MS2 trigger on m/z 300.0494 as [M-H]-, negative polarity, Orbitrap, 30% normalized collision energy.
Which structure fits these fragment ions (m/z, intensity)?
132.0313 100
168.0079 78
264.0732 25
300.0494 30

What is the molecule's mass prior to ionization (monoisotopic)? 301.0578. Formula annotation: C10H12ClN5O4. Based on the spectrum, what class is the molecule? Nucleosides, nucleotides, and analogues > Purine nucleosides. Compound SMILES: Nc1nc(Cl)nc2c1ncn2C1OC(CO)C(O)C1O. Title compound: 2-Chloroadenosine. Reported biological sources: Ophiocordyceps sinensis.
